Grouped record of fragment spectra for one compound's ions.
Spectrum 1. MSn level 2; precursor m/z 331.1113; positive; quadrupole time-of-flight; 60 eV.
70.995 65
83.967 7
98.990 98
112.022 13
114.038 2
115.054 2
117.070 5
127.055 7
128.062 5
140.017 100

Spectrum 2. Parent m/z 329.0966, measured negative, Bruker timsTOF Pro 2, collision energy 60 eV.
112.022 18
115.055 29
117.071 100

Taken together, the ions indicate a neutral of 330.1040 from 331.1113 as [M+H]+, 330.1039 from 329.0966 as [M-H]-.
Which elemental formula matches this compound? C17H18N2O3S
For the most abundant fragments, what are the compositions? from the [M-H]- precursor, 117.071 C9H9-; 115.055 C9H7-; 112.022 C5H6NS-
What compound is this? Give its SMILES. C1(C(=O)O)CN(C(=O)c2nc(C)sc2C)CC1c1ccccc1
